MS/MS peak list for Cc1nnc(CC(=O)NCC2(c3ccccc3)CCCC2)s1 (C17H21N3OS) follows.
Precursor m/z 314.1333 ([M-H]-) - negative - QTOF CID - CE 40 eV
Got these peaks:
72.9985   5, 86.0071   12, 100.9948   5, 113.0172   50, 169.0325   2, 241.1350   100
